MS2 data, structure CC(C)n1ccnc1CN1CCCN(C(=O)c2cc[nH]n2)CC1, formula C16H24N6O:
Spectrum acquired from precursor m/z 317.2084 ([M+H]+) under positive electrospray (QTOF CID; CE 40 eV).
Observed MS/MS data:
(81.045,0.495)
(95.024,0.092)
(123.092,0.423)
(124.051,0.027)
(152.083,0.112)
(164.083,1.000)
(175.062,0.023)
(207.125,0.096)
